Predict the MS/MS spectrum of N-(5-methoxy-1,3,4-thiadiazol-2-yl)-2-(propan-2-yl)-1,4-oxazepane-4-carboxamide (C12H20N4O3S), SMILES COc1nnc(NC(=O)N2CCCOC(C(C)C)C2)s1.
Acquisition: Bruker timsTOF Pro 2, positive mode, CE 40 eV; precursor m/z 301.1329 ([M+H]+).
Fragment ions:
69.0703 4
84.0445 16
85.9693 4
86.0603 13
87.0807 6
88.0756 6
90.0011 3
98.0969 2
114.9969 4
125.9762 9
126.1276 2
142.1229 4
142.9787 4
144.1386 24
158.0025 100
159.9983 5
Ion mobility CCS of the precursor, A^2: 169.9
